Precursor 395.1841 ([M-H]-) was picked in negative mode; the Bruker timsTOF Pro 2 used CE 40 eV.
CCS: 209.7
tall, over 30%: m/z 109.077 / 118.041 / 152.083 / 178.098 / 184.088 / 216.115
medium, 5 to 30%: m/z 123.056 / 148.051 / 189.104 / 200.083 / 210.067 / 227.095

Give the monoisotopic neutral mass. 396.1910
Ion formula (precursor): C20H23N6O3-
Exercise: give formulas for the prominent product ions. 216.115 C12H14N3O-, 178.098 C9H12N3O-, 152.083 C7H10N3O-, 118.041 C6H4N3-, 109.077 C6H9N2-
Identify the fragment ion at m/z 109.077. C6H9N2-
Neutral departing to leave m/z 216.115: C8H9N3O2
What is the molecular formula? C20H24N6O3
Count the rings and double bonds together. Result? 12
Which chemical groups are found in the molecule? amide, methoxy, pyridine, piperidine, pyrazole
Propose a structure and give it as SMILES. COC1(c2nc(-c3ccccn3)no2)CCN(C(=O)c2cc(C(C)C)[nH]n2)CC1
